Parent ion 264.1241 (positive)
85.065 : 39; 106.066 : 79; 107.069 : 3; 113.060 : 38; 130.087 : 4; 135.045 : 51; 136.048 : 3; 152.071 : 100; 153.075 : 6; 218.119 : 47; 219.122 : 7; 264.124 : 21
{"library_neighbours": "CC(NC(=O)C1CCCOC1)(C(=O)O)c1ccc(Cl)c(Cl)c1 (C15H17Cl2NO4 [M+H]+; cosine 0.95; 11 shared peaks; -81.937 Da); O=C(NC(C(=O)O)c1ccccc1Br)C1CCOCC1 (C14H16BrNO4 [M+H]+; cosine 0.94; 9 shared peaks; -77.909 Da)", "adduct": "[M+H]+", "candidate_formulas": "C11H18FNO5 (-0.3 ppm), C14H17NO4 (+4.0 ppm), C9H18ClN5O2 (+7.3 ppm), C11H21NO4S (-8.8 ppm); 16 CHNOPSFCl formulas within 10 ppm", "formula": "C14H17NO4", "neutral_losses": "CH2O2 (formic acid (or H2O + CO)) to 218.119", "smiles": "OC(=O)C(NC(=O)C1CCCOC1)c1ccccc1", "instrument": "Bruker timsTOF Pro 2", "collision_energy": "20 eV"}
